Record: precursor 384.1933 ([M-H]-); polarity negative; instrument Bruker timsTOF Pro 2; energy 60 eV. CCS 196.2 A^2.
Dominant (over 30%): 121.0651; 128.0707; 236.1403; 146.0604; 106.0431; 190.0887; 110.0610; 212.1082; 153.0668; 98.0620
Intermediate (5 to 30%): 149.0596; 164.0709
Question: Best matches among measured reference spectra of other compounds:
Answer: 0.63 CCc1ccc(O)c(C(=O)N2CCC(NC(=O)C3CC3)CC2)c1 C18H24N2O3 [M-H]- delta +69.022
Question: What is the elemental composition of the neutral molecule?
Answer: C21H27N3O4
Question: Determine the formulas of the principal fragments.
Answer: 236.1403 C12H18N3O2-, 190.0887 C11H12NO2-, 146.0604 C9H8NO-, 121.0651 C8H9O-, 110.0610 C6H8NO-
Question: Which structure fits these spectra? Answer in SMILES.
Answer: CCc1ccc(O)c(C(=O)N2CCCCC2c2nnc(C3CCOCC3)o2)c1
